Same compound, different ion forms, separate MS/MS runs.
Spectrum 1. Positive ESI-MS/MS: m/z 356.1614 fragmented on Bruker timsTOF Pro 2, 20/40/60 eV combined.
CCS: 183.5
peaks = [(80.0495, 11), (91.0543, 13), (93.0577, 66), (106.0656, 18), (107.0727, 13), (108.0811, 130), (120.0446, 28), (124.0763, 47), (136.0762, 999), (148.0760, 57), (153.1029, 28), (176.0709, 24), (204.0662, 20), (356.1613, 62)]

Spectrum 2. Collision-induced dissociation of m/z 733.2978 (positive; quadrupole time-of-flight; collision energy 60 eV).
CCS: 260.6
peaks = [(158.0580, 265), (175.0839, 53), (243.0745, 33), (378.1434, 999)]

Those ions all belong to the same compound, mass 355.1541 from 356.1614 as [M+H]+; 355.1543 from 733.2978 as [2M+Na]+.
Question: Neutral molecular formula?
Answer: C19H21N3O4
Question: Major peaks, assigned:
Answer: from the [M+H]+ precursor, 148.0760 C9H10NO+; 136.0762 C8H10NO+; 124.0763 C7H10NO+; 108.0811 C7H10N+; 93.0577 C6H7N+
Question: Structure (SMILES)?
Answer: c12ccccc1N(CC(=O)NCc1c(C)cc(C)[nH]c1=O)C(=O)C(C)O2
